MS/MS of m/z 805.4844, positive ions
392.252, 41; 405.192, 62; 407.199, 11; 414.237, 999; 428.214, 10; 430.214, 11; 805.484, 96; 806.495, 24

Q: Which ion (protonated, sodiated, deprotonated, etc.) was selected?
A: [2M+Na]+
Q: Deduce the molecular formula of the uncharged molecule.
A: C21H33N3O4
Q: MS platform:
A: Bruker timsTOF Pro 2
Q: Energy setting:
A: 20 eV
Q: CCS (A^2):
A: 268.2
